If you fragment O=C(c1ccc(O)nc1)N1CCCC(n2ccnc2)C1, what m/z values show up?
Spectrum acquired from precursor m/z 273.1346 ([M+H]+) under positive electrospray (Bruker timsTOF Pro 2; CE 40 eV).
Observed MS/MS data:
  122.0242,1.00 "C6H4NO2+"
  84.0812,0.35 "C5H10N+"
  94.0291,0.10 "C5H4NO+"
  205.0978,0.03 "C11H13N2O2+"
